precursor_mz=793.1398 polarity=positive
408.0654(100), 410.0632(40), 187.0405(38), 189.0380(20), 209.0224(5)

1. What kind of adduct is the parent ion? [2M+Na]+
2. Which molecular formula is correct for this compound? C17H20ClNO5S
3. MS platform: Bruker timsTOF Pro 2
4. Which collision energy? 40 eV
5. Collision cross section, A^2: 276.3
